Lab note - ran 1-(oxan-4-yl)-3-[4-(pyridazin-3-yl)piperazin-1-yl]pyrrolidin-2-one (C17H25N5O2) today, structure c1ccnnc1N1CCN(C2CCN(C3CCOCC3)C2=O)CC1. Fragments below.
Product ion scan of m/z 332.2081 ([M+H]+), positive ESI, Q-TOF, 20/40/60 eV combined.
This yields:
over 30% at m/z 332.209 [C17H26N5O2+]; 122.072 [C6H8N3+]; 148.088 [C8H10N3+].
5 to 30% at m/z 191.130 [C10H15N4+]; 96.056 [C4H6N3+].
up to 5% at m/z 70.065 [C4H8N+]; 95.061 [C5H7N2+]; 120.056 [C6H6N3+]; 114.092 [C6H12NO+]; 164.106 [C10H14NO+]; 81.045 [C4H5N2+].
Ion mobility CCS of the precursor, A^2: 179.3
